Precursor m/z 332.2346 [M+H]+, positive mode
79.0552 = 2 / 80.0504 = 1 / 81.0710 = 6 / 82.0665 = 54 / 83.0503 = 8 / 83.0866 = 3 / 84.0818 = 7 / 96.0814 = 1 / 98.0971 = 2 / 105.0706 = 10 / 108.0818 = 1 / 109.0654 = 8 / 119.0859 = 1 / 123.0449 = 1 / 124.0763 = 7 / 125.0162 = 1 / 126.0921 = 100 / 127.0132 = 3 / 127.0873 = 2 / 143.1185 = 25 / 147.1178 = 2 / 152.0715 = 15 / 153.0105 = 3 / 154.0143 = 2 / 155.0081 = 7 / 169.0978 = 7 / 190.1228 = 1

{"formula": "C19H29N3O2", "fragments": "152.0715 C8H10NO2+; 143.1185 C7H15N2O+; 126.0921 C7H12NO+; 109.0654 C7H9O+; 82.0665 C5H8N+", "diagnostic_ions": "84.0818 = tetrahydropyridinium (piperidine type)", "rdbe": "7", "smiles": "Cc1ccc(C(C)(C)CNC(=O)N2CCC(CC(N)=O)CC2)cc1", "instrument": "Bruker timsTOF Pro 2", "collision_energy": "40 eV"}
